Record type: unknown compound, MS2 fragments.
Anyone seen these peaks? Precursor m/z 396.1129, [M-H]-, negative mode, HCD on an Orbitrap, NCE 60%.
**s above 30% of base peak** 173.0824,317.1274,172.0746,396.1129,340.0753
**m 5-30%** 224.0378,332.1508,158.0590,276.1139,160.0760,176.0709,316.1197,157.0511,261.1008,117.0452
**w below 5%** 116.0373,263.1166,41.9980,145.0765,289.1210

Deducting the [M-H]- adduct from the precursor gives 396.1129 + 1.0073 = 397.1202 Da.
Accurate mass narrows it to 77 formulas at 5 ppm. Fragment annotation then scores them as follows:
C11H23N7O5S2 -0.1 ppm, 100%
C13H20N9O2PS +0.9 ppm, 100%
C14H19F4N5O2S +1.6 ppm, 100%
C19H19N5O3S -1.7 ppm, 100%
C10H21FN9O3PS -2.0 ppm, 100%
Spectrum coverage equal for C19H19N5O3S and C11H23N7O5S2. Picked C19H19N5O3S, -1.7 ppm, RDBE 13.
My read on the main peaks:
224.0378 C10H10NO3S-, loss of C9H8N4
173.0824 C9H9N4-, loss of C10H9NO3S
160.0760 C10H10NO-, loss of C9H8N4O2S
157.0511 C8H5N4-, loss of C11H13NO3S
41.9980 CNO-, loss of C18H18N4O2S; cyanate
Hence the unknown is Cn1cnnc1-c1ccc(NS(=O)(=O)c2ccc(N3CCCC3=O)cc2)cc1, corresponding to C19H19N5O3S.
